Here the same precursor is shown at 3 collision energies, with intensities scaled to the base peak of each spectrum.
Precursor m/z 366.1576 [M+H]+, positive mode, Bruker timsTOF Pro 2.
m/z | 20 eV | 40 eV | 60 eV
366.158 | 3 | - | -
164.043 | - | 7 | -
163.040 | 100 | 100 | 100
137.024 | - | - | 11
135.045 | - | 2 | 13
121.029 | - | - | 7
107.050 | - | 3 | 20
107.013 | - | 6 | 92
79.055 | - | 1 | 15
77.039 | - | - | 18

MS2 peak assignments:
163.040 C9H7O3+, 137.024 C7H5O3+, 135.045 C8H7O2+, 107.050 C7H7O+, 107.013 C6H3O2+, 79.055 C6H7+, 77.039 C6H5+
Formula:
C19H19N5O3
Candidate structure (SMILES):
CC(C)n1nnnc1-c1ccccc1NC(=O)c1cccc2c1OCCO2
